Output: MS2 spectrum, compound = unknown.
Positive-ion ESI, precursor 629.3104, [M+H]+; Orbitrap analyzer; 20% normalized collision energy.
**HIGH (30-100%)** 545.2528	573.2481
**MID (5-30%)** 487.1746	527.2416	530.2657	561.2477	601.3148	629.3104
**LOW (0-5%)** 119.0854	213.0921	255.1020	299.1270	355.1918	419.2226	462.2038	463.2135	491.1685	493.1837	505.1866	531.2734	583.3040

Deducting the [M+H]+ adduct from the precursor gives 629.3104 - 1.0073 = 628.3031 Da.
292 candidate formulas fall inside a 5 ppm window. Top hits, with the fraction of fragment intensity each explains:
C34H48F4O2S2 -0.1 ppm, 98%
C36H46F2O5S -0.4 ppm, 98%
C38H44O8 -0.8 ppm, 97%
Tie-break: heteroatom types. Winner C38H44O8 (-0.8 ppm, RDBE 17); runner-up C34H48F4O2S2 needs more element kinds.
Sub-formulas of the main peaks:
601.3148 C37H45O7+, loss of carbon monoxide (CO)
573.2481 C34H37O8+, loss of butene (C4H8)
561.2477 C33H37O8+, loss of isoprene (C5H8)
545.2528 C33H37O7+, loss of C5H8O
530.2657 C33H38O6+, loss of C5H7O2
527.2416 C33H35O6+, loss of C5H10O2
487.1746 C29H27O7+, loss of C9H18O
Annotation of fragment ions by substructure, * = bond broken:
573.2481 *Cc1c2c(c(O)c3c1OC1(C)CCC(C(=C)C)C3C1)C(=O)C1=CC3CC4C(C)(C)OC(CC=C(C)C(=O)O)(C3=O)C14O2
561.2477 *c1c2c(c(O)c3c1OC1(C)CCC(C(=C)C)C3C1)C(=O)C1=CC3CC4C(C)(C)OC(CC=C(C)C(=O)O)(C3=O)C14O2
530.2657 *C12OC(C)(C)C3CC(C=C4C(=O)c5c(O)c6c(c(CC=C(C)C)c5OC431)OC1(C)CCC(C(=C)C)C6C1)C2=O
527.2416 *C12OC(C)(C)C3CC(C=C4C(=O)c5c(O)c6c(c(CC=C(C)C)c5OC431)OC1(C)CCC(C(=C)C)C6C1)C2=O
Biosynthetic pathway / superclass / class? Terpenoids; Meroterpenoids
Occurs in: Garcinia hanburyi
The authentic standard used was Gambogellic Acid, C38H44O8, SMILES C=C(C)C1CCC2(C)CC1c1c(O)c3c(c(CC=C(C)C)c1O2)OC12C(=CC4CC1C(C)(C)OC2(CC=C(C)C(=O)O)C4=O)C3=O.
